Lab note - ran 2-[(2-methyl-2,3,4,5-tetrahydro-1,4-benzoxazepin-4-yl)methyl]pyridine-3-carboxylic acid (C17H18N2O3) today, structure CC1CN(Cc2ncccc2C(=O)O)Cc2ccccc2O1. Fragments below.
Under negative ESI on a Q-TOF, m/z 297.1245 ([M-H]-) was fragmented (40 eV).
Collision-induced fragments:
ABUNDANT [over 30%]: m/z 107.0506 92.0514
LESS ABUNDANT [5 to 30%]: m/z 147.0902 145.0769 106.0431
LOW ABUNDANCE [up to 5%]: m/z 117.0451
Ion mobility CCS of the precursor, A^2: 171.1
